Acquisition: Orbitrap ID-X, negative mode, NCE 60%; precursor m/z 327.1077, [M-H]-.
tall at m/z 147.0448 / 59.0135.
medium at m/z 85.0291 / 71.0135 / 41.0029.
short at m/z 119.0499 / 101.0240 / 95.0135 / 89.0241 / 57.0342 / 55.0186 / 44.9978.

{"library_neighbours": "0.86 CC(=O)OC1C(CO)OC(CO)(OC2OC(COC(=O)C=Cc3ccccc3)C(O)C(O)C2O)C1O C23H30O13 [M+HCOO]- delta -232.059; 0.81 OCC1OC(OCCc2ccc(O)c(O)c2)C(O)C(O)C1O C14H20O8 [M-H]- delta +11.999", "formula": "C15H20O8", "diagnostic_ions": "59.0135 = acetate or sugar cross-ring ion", "class": "Fatty Acyls / Fatty acyl glycosides", "smiles": "O=C(CCOC1OC(CO)C(O)C(O)C1O)c1ccc(O)cc1", "main_family": "Pinaceae"}
